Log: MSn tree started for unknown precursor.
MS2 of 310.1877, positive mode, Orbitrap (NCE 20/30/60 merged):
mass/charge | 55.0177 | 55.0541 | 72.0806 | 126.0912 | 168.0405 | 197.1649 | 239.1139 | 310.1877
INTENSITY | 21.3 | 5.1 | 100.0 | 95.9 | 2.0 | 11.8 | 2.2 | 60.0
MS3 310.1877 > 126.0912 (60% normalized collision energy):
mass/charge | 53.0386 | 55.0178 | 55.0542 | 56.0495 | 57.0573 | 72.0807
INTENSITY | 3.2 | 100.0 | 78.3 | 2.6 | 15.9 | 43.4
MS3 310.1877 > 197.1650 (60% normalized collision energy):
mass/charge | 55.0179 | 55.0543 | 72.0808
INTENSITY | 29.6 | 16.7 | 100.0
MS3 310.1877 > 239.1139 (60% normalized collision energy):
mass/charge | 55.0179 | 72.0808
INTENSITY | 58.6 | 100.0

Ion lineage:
C14H24N5O3+ -(C7H12N4O2)-> C7H12NO+
C14H24N5O3+ -(C3H3N3O2)-> C11H21N2O+
C14H24N5O3+ -(C4H9N)-> C10H15N4O3+
What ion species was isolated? [M+H]+
Give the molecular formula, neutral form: C14H23N5O3
Structure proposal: C1CCCN1C(C)(C)CNC(=O)CCn1cc([N+](=O)[O-])cn1
